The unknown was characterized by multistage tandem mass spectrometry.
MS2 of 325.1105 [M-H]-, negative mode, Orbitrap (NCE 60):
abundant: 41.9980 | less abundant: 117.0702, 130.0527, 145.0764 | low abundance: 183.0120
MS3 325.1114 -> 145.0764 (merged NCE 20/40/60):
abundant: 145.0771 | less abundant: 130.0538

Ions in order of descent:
C19H18ClN2O- -(C10H9ClO)-> C9H9N2-
Question: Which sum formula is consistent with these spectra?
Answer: C19H19ClN2O
Question: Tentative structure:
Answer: CCC(=NNC(=O)C1CC1c1ccccc1)c1cccc(Cl)c1
